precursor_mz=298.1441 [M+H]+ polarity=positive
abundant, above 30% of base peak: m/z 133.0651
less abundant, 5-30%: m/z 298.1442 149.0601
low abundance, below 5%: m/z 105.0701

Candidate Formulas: C9H21FN5O3P (+0.7 ppm), C18H19NO3 (+1.1 ppm), C11H19N7OS (-1.2 ppm), C11H25ClN3O2P (-1.6 ppm), C16H21F2NS (+1.8 ppm); 26 CHNOPSFCl formulas within 10 ppm
Formula: C18H19NO3
Fragments: 149.0601 C9H9O2+, 133.0651 C9H9O+
Smiles: O1COc2cc(CCNC(=O)c3ccc(C)c(C)c3)ccc21
Instrument: Bruker timsTOF Pro 2
Collision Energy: 20 eV
Ccs: 171.4
